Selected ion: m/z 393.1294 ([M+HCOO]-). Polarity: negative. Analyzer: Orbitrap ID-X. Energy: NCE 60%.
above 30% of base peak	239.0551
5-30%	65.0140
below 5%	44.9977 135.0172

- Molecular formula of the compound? C16H15F3N6
- Note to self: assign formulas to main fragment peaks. 239.0551 C10H6F3N4-
- Give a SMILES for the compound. Cc1c(CNc2cc(C(F)(F)F)nc(-c3cccnc3)n2)cnn1C
